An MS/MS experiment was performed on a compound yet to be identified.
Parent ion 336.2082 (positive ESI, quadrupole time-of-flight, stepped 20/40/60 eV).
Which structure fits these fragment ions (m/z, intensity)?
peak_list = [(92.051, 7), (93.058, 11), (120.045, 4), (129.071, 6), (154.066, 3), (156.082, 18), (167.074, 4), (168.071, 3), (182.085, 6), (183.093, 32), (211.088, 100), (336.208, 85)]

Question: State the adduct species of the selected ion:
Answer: [M+H]+
Question: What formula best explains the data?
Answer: C21H25N3O
Question: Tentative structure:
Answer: O=C(c1cccc(NCc2ccccn2)c1)N1CCC2CCCCC21
